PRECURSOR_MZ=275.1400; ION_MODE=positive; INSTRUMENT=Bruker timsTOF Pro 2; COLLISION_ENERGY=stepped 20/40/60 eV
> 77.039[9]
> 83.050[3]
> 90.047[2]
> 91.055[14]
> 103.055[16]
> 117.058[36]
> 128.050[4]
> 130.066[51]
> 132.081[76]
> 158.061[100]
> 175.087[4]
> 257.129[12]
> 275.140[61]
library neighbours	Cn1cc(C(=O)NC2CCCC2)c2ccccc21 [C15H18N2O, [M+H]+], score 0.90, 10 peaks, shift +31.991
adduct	[M+H]+
formula	C15H18N2O3
smiles	Cn1ccc2c(C(=O)NC3CC(O)C(O)C3)cccc21
name	N-[(1R,3R,4S)-3,4-dihydroxycyclopentyl]-1-methyl-1H-indole-4-carboxamide
